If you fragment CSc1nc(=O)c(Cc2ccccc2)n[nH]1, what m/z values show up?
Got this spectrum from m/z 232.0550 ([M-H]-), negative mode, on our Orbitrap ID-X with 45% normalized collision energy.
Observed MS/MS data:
40.0063 0.25
41.0142 0.49
41.9982 1.00 "CNO-"
46.9956 0.10 "CH3S-"
57.9753 0.91
68.0012 0.48
94.0044 0.16 "C3N3O-"
116.0504 0.16
143.0612 0.26
232.0546 0.46 "C11H10N3OS-"
